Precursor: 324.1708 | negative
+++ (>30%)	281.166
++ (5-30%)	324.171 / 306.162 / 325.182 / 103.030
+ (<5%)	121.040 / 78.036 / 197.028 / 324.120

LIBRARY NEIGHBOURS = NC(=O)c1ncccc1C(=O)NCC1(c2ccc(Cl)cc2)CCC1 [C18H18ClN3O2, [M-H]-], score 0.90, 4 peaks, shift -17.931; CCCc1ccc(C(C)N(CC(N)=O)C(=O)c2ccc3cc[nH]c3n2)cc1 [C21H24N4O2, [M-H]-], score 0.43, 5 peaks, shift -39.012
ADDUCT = [M-H]-
NEUTRAL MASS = 325.1790
FORMULA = C19H23N3O2
FRAGMENTS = 306.162 C19H20N3O-; 281.166 C18H21N2O-; 121.040 C6H5N2O-; 103.030 C6H3N2-; 78.036 C5H4N-
RDBE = 10
GROUPS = amide, benzene ring, pyridine
NAME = N3-[2-(4-ethylphenyl)-2-methylpropyl]pyridine-2,3-dicarboxamide
SMILES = CCc1ccc(C(C)(C)CNC(=O)c2cccnc2C(N)=O)cc1
INSTRUMENT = Bruker timsTOF Pro 2
COLLISION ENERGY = 20/40/60 eV combined
CCS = 186.3
